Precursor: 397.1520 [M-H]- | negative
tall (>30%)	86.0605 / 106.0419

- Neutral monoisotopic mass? 398.1590
- Formula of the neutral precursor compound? C20H22N4O5
- Fragment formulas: 86.0605 C4H8NO-
- Loss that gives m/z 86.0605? C16H13N3O4
- Classification: Phenylpropanoids and polyketides > Depsides and depsidones
- Structure, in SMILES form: CN(C)C(=O)COC(=O)Cc1ccc(OC(=O)c2ccc(N=C(N)N)cc2)cc1
- Compound: Camostat Mesilate
- Instrument: Orbitrap ID-X
- Collision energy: NCE 60%
